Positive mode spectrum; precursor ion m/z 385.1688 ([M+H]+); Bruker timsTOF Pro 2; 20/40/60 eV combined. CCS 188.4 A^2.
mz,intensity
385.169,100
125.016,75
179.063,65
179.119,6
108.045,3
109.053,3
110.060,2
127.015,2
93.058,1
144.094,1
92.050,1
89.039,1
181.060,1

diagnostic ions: 125.016 = chlorobenzyl
formula: C22H25ClN2O2
rdbe: 11
groups: amide; benzene ring; pyridine; pyrrolidine; aryl chloride
smiles: O=C(N1CCC(OCc2ccncc2)C1)C1(c2cccc(Cl)c2)CCCC1
